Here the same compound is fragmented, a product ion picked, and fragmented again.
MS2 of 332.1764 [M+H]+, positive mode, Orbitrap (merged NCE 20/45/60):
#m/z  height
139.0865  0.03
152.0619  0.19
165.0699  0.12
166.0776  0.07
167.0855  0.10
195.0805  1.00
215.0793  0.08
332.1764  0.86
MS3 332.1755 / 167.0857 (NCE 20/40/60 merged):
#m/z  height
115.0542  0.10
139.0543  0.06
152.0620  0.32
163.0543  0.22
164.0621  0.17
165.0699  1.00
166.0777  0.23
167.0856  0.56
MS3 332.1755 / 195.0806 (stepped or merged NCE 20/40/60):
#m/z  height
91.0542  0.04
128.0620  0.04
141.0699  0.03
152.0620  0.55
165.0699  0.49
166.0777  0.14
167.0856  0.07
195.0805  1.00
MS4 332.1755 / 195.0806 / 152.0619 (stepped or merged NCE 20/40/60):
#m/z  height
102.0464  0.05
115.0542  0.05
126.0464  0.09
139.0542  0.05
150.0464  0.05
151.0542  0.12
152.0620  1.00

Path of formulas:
C21H22N3O+, minus C8H11N3O gives C13H11+
C21H22N3O+, minus C7H11N3 gives C14H11O+, minus C2H3O gives C12H8+
- From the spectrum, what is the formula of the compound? C21H21N3O
- Please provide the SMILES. Cn1nc2c(c1NC(=O)c1ccc(Cc3ccccc3)cc1)CCC2
